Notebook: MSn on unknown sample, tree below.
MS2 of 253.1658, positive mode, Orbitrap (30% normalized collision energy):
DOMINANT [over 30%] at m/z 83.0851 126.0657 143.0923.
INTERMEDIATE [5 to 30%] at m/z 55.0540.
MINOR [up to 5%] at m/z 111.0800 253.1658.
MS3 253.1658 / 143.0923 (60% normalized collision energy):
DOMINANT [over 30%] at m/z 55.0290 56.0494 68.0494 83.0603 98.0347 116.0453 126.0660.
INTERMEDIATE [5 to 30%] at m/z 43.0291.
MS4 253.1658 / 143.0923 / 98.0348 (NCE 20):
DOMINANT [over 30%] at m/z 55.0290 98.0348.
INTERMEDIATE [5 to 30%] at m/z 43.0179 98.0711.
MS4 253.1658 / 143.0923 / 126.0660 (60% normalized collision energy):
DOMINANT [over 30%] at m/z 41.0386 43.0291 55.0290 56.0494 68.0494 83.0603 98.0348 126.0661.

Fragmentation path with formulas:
C12H21N4O2+, minus C7H10O gives C5H11N4O+, minus C2H7N gives C3H4N3O+
C12H21N4O2+, minus C7H10O gives C5H11N4O+, minus H3N gives C5H8N3O+
adduct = [M+H]+
formula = C12H20N4O2
smiles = O=C(NCCCc1n[nH]c(=O)[nH]1)C1CCCCC1
